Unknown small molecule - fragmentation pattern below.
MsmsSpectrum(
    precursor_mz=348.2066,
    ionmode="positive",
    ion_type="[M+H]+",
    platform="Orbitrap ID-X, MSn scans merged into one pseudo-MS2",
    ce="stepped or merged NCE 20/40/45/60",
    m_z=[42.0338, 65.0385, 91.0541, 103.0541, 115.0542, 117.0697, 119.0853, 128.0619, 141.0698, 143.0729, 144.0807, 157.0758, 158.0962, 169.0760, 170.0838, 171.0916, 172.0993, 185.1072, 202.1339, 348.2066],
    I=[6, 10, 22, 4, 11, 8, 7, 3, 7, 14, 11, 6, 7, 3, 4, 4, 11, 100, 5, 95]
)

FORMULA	C22H25N3O
SMILES	c1(CCNC(=O)C(CC)c2ccccc2)ccc(-c2ccnn2C)cc1
NAME	N-{2-[4-(1-methyl-1H-pyrazol-5-yl)phenyl]ethyl}-2-phenylbutanamide
